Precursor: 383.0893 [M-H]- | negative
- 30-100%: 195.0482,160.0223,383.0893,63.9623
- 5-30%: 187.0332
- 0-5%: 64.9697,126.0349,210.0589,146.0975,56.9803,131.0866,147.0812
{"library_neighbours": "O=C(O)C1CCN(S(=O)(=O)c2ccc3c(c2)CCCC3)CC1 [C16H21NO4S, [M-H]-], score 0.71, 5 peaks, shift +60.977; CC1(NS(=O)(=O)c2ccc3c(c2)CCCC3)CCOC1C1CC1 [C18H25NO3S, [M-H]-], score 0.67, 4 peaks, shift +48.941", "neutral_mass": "384.0966", "candidate_formulas": "C20H20N2O2S2 (-0.1 ppm), C14H19F3N2O5S (-0.3 ppm), C12H21F5N2O2S2 (+0.3 ppm), C13H18F2N2O9 (-3.8 ppm), C11H20N4O9S (+3.8 ppm); 91 CHNOPSFCl formulas within 5 ppm", "formula": "C20H20N2O2S2", "precursor_ion": "C20H19N2O2S2-", "fragments": "195.0482 C10H11O2S-; 187.0332 C10H7N2S-; 160.0223 C9H6NS-; 64.9697 HO2S-; 63.9623 O2S-", "rdbe": "12", "smiles": "O=S(=O)(NCc1cccnc1-c1cccs1)c1ccc2c(c1)CCCC2", "instrument": "Orbitrap ID-X, MSn scans merged into one pseudo-MS2", "collision_energy": "merged NCE 20/40/45/60"}
